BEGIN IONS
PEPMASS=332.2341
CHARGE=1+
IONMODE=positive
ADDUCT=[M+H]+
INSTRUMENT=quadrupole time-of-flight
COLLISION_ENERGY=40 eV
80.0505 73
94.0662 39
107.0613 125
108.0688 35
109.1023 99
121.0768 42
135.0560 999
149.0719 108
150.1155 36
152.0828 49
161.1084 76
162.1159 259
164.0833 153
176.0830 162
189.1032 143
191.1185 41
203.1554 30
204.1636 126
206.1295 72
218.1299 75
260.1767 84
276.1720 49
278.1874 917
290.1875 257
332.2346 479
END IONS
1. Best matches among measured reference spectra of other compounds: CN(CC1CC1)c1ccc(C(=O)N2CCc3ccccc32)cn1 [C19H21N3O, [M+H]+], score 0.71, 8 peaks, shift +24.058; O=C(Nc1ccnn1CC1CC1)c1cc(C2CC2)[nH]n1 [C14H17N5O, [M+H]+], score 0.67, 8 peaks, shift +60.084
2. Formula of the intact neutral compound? C19H29N3O2
3. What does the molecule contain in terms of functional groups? amide; alcohol; pyridine; pyrrolidine
4. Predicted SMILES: n1ccc(C(=O)N2CC(C)(C)C(O)C2(C)C)cc1N(C)CC1CC1
